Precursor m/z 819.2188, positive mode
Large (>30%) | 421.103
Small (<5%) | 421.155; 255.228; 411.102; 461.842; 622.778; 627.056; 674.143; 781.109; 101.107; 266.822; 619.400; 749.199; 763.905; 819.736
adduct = [2M+Na]+
formula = C20H19ClN4O3
fragments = 421.103 C20H19ClN4NaO3+
smiles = O=C(c1ccc(Cl)cc1)N1CCCN(C(=O)c2ccc3[nH]c(=O)[nH]c3c2)CC1
name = 5-[4-(4-chlorobenzoyl)-1,4-diazepane-1-carbonyl]-2,3-dihydro-1H-1,3-benzodiazol-2-one
instrument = Bruker timsTOF Pro 2
collision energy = 40 eV
ccs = 277.7
